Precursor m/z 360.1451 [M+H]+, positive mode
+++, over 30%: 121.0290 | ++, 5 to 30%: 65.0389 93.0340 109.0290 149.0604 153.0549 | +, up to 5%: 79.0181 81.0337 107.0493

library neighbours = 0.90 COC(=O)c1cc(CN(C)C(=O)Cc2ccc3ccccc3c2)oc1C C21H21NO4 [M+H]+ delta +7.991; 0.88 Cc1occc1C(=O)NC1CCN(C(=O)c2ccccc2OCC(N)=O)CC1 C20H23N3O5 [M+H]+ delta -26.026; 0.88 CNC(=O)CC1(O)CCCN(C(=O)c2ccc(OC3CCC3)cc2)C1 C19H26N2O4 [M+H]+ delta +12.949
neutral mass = 359.1369
candidate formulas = C19H21NO6 (+2.6 ppm), C12H18FN7O5 (+6.9 ppm), C11H24Cl2FN7O (-7.0 ppm), C13H26FNO7S (-10.0 ppm); 67 CHNOPSFCl formulas within 10 ppm
formula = C19H21NO6
smiles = COC(=O)c1cc(CN(C)C(=O)C2Oc3ccccc3OC2C)oc1C
instrument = Bruker timsTOF Pro 2
collision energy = 60 eV
ccs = 185.4
